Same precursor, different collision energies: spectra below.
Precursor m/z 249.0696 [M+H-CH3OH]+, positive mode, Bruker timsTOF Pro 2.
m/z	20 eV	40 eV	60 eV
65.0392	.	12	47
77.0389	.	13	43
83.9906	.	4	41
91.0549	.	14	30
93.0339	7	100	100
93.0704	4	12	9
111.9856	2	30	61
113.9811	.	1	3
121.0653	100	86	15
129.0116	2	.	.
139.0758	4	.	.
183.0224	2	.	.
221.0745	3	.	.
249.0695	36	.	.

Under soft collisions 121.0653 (C8H9O+) leads; under hard collisions 93.0339 (C6H5O+) leads.
{"fragments": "121.0653 C8H9O+; 111.9856 C4H2NOS+; 93.0704 C7H9+; 93.0339 C6H5O+; 91.0549 C7H7+; 83.9906 C3H2NS+; 77.0389 C6H5+; 65.0392 C5H5+", "formula": "C13H16N2O3S", "smiles": "COC(=O)C1C2CCC(C2)C1NC(=O)c1cscn1", "name": "methyl 3-(1,3-thiazole-4-amido)bicyclo[2.2.1]heptane-2-carboxylate"}
